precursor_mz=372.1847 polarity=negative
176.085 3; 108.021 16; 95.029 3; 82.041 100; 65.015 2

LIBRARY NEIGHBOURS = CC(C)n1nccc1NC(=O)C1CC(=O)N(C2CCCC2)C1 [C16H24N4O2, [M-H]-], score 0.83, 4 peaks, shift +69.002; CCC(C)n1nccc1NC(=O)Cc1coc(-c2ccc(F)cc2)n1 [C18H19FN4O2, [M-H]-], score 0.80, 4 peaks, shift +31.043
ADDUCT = [M-H]-
FORMULA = C19H24FN5O2
FRAGMENTS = 108.021 C4H2N3O-; 82.041 C3H4N3-
GROUPS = amide; tertiary amine; benzene ring; piperidine; pyrazole; aryl fluoride
SMILES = NC(=O)CCn1ccc(NC(=O)C2CCCN(Cc3cccc(F)c3)C2)n1
INSTRUMENT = Bruker timsTOF Pro 2
COLLISION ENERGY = 60 eV
CCS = 197.3
